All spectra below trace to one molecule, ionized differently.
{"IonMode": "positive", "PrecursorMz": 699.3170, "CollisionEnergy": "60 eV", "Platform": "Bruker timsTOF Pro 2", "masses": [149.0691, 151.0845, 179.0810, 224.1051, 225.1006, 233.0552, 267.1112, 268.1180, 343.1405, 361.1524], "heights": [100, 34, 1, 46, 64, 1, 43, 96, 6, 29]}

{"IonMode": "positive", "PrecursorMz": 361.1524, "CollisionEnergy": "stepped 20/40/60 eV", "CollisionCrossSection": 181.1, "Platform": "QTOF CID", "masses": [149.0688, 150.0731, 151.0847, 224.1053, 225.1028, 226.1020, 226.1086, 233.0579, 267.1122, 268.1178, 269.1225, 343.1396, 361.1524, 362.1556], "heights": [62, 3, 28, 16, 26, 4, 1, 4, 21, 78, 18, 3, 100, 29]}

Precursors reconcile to 338.1639 from 699.3170 as [2M+Na]+, 338.1632 from 361.1524 as [M+Na]+.
FORMULA	C20H22N2O3
FRAGMENTS	from the [M+Na]+ precursor, 268.1178 C14H17N2NaO2+, 267.1122 C16H15N2O2+, 225.1028 C14H13N2O+, 151.0847 C6H12N2NaO+, 149.0688 C6H10N2NaO+
NAME	1-(2-phenoxy-2-phenylacetyl)piperidine-3-carboxamide
SMILES	NC(=O)C1CCCN(C(=O)C(Oc2ccccc2)c2ccccc2)C1
